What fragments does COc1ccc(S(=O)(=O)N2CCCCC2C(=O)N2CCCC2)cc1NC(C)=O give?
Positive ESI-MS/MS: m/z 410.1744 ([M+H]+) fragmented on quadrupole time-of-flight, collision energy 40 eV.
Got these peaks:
82.065 2
83.073 3
95.049 2
98.060 12
122.060 2
123.045 4
149.048 4
164.071 100
180.065 2
186.022 6
192.077 4
196.043 25
212.038 2
214.054 3
228.033 41
230.030 3
269.096 2
311.106 24
313.106 2
CCS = 190.7
